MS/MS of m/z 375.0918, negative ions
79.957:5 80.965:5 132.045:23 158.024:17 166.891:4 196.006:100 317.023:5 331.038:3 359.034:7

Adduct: [M-H]-
Formula: C19H18ClFN2O3
Smiles: O=C(Nc1ccc(CC(=O)N2CCOCC2)cc1)c1ccc(F)cc1Cl
Instrument: Orbitrap ID-X
Collision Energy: NCE 60
